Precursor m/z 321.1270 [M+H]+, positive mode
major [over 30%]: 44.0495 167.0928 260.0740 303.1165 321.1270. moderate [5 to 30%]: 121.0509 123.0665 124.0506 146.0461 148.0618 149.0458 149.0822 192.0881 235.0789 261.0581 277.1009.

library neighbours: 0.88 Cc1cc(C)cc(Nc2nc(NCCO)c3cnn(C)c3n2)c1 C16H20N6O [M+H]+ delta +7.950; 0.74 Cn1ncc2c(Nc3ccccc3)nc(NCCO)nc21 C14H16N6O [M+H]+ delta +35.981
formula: C14H14F2N6O
fragments: 303.1165 C14H13F2N6+; 260.0740 C12H8F2N5+; 44.0495 C2H6N+
smiles: Cn1ncc2c(NCCO)nc(Nc3ccc(F)c(F)c3)nc21
instrument: Orbitrap ID-X
collision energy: 45% (normalized)
